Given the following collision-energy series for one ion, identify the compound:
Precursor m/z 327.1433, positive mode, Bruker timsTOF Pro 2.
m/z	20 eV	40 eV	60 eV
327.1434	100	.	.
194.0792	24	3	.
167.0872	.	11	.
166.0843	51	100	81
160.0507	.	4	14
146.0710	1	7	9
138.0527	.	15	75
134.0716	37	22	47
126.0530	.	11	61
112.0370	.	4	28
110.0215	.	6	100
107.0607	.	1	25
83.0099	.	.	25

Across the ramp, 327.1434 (C15H18F3N4O+) is the base peak at the low end and 110.0215 (C3H3F3N+) at the high end.
1. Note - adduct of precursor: [M+H]+
2. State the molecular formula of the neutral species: C15H17F3N4O
3. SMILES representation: O=C(Nc1ccc2c[nH]nc2c1)C1CCCN(CC(F)(F)F)C1
4. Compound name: N-(2H-indazol-6-yl)-1-(2,2,2-trifluoroethyl)piperidine-3-carboxamide
